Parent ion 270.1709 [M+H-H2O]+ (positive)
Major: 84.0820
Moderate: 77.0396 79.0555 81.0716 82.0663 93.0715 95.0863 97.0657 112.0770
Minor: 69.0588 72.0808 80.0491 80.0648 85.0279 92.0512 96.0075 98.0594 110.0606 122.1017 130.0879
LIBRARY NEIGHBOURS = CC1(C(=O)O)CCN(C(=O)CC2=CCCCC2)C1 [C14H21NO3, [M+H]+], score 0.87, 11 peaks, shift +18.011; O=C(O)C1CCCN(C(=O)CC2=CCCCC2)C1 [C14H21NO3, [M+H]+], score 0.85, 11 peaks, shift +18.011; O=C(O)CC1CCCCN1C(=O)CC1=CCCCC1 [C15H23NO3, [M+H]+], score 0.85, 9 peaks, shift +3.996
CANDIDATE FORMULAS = C15H29NS2 (+0.2 ppm), C15H21N5O (-1.5 ppm), C7H23ClFN9 (-2.5 ppm), C10H21F4N5 (+3.1 ppm), C9H23F2N5O3 (-9.4 ppm); 10 CHNOPSFCl formulas within 10 ppm
FORMULA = C15H21N5O
FRAGMENTS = 84.0820 C5H10N+; 82.0663 C5H8N+
GROUPS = amide, piperidine, imidazole, pyrazole
SMILES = CC(C)c1nccn1C1CCCN(C(=O)c2cc[nH]n2)C1
NAME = 3-[2-(propan-2-yl)-1H-imidazol-1-yl]-1-(1H-pyrazole-3-carbonyl)piperidine
INSTRUMENT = Bruker timsTOF Pro 2
COLLISION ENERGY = 60 eV
CCS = 163.3
